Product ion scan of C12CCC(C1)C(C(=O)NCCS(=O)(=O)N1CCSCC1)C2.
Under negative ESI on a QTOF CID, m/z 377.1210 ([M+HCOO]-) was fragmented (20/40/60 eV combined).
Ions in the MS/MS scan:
64.970 / 3
105.997 / 4
120.012 / 3
166.001 / 65
230.083 / 2
271.112 / 100
331.115 / 83
377.121 / 19
Ion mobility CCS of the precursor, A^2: 187.6
